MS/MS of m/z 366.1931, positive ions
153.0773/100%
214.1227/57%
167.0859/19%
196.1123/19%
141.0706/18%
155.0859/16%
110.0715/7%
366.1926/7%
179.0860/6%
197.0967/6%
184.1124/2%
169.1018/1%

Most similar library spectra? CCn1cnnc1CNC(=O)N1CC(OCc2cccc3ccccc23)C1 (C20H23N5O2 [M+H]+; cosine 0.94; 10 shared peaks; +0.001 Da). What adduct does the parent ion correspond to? [M+H]+. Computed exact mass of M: 365.1852. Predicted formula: C20H23N5O2. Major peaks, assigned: 214.1227 C14H16NO+, 196.1123 C14H14N+, 179.0860 C14H11+, 167.0859 C13H11+, 155.0859 C12H11+, 153.0773 C6H9N4O+, 141.0706 C11H9+, 110.0715 C5H8N3+. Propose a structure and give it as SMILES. CC(NC(=O)N1CC(OCc2cccc3ccccc23)C1)c1nncn1C. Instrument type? Bruker timsTOF Pro 2. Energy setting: 20 eV. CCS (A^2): 187.5.
